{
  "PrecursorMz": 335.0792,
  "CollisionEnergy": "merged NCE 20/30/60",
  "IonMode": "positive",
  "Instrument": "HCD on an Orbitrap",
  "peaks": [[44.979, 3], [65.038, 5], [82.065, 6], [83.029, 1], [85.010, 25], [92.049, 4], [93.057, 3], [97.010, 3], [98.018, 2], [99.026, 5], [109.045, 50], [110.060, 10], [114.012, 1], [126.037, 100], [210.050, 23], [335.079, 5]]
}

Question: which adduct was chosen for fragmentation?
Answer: [M+H]+
Question: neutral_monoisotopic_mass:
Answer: 334.0722
Question: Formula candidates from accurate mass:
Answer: C15H15FN4S2 (-0.9 ppm), C11H16Cl2N6O2 (+2.2 ppm), C12H13F3N4O2S (+2.4 ppm), C17H10F4N2O (-3.0 ppm); 46 CHNOPSFCl formulas within 5 ppm
Question: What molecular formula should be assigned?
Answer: C15H15FN4S2
Question: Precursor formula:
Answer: C15H16FN4S2+
Question: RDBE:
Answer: 10
Question: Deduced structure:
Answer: n1cn(NCc2sccc2C)c(SCc2ccccc2F)n1
